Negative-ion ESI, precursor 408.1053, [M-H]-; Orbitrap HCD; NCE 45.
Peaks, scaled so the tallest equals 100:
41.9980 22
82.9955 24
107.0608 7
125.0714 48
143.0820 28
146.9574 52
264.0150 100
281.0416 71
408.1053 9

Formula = C18H23N3O4S2
Smiles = CC(NC(=O)CCCCC(N)=O)c1ccccc1NS(=O)(=O)c1cccs1
